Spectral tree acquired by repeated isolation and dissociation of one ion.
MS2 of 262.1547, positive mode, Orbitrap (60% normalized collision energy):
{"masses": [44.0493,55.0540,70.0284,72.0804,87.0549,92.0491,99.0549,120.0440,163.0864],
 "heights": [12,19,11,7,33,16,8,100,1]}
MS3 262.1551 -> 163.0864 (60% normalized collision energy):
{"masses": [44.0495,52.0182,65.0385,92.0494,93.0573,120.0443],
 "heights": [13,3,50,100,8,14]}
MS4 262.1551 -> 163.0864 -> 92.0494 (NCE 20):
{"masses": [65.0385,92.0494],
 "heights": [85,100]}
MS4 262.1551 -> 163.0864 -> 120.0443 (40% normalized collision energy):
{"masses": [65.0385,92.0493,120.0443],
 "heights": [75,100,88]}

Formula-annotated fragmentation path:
C14H20N3O2+ -(C5H9NO)-> C9H11N2O+ -(C3H5NO)-> C6H6N+
C14H20N3O2+ -(C5H9NO)-> C9H11N2O+ -(C2H5N)-> C7H6NO+
ADDUCT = [M+H]+
FORMULA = C14H19N3O2
SMILES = CCCC1C(=O)NCCN1C(=O)Cc1ccncc1
